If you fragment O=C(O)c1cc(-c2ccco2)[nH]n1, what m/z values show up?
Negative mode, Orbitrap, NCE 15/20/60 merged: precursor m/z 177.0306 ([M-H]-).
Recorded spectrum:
Major (over 30%): 133.040. Moderate (5 to 30%): 40.019,64.019,65.014,92.014,177.030. Minor (up to 5%): 50.003,67.018.
